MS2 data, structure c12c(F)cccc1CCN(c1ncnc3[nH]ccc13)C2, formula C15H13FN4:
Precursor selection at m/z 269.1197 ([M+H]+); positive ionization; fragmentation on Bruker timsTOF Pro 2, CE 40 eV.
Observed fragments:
mz,intensity,formula
147.0675,100,C7H7N4+
269.1204,29,C15H14FN4+
118.0406,17,C6H4N3+
135.0619,14,C9H8F+
115.0548,9,C9H7+
133.0461,5,C9H6F+
120.0563,4,C6H6N3+
93.0453,3,
109.0452,2,C7H6F+
240.0935,2,C14H11FN3+
252.0943,2,C15H11FN3+
CCS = 159.6
